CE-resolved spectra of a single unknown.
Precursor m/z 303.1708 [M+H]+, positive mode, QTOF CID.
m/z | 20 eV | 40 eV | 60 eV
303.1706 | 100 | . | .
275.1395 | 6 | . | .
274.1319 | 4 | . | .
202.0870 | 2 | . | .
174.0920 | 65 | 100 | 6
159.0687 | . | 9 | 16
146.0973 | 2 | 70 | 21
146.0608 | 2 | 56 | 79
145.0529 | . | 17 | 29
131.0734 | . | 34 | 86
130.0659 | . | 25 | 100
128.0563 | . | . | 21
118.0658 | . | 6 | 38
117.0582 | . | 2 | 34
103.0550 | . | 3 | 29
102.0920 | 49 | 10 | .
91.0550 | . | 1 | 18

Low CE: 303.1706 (C17H23N2O3+) most intense. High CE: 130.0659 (C9H8N+) most intense.
fragments: 174.0920 C11H12NO+; 159.0687 C10H9NO+; 146.0973 C10H12N+; 146.0608 C9H8NO+; 145.0529 C9H7NO+; 131.0734 C9H9N+; 130.0659 C9H8N+; 118.0658 C8H8N+
formula: C17H22N2O3
smiles: CCOc1cccc2[nH]cc(CC(=O)N3CC(OCC)C3)c12
